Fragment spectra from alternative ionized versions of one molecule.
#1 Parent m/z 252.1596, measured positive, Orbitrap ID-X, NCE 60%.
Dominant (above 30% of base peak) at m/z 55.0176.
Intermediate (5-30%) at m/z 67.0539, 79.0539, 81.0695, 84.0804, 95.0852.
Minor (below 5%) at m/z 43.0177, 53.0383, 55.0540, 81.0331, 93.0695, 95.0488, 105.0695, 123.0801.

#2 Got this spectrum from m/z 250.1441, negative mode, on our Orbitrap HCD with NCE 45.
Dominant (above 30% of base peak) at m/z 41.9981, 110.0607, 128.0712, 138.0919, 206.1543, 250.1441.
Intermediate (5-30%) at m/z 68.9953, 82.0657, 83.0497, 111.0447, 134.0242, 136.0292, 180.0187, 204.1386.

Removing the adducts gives 251.1523 from 252.1596 as [M+H]+, 251.1514 from 250.1441 as [M-H]-.
Question: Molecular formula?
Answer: C14H21NO3
Question: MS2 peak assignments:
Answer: from the [M+H]+ precursor, 95.0852 C7H11+, 84.0804 C5H10N+, 79.0539 C6H7+, 67.0539 C5H7+, 55.0176 C3H3O+
Question: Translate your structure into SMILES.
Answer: O=C(NC1(C(=O)O)CCCC1)C1CC12CCCC2
